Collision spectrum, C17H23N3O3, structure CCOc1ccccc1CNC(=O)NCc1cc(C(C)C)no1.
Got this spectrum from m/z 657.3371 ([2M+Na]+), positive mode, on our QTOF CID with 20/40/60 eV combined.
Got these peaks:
strong (>30%): 340.1624
medium (5-30%): 147.0890 163.0860
CCS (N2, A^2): 274.1
